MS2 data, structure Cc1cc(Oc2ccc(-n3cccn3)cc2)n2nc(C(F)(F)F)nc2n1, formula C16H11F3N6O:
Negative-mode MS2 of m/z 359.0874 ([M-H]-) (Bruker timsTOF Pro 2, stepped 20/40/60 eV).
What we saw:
s 30-100% at m/z 216.027	359.087 [C16H10F3N6O-].
m 5-30% at m/z 147.031 [C6H3N4O-]	161.007	199.023 [C7H2F3N4-].
w 0-5% at m/z 119.035 [C5H3N4-]	175.020	175.024 [C5H2F3N4-]	177.003	293.074.
CCS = 181.4
